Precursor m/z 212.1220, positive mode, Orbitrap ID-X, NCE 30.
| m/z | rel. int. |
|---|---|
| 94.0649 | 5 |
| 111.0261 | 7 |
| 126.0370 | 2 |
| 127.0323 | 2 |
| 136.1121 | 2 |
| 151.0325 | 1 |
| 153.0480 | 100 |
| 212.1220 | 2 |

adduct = [M+H]+
candidate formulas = C10H17N3S (+1.9 ppm), C7H18FN3OS (-3.5 ppm), C9H19ClFNO (+3.8 ppm); 4 CHNOPSFCl formulas within 5 ppm
formula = C10H17N3S
class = Organic nitrogen compounds > Organonitrogen compounds > Amines
smiles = CCCNC1CCc2nc(N)sc2C1
